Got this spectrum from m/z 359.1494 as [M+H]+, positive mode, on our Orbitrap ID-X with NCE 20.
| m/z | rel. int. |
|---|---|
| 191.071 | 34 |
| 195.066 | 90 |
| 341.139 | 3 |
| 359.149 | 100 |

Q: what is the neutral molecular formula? C20H22O6
Assign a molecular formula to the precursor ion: C20H23O6+
Rings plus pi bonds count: 10
Any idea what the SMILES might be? O(C)c1cc(OC)cc(OC)c1C(=O)C=Cc1ccc(OC)c(OC)c1
What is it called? 3,4,2',4',6'-PENTAMETHOXYCHALCONE
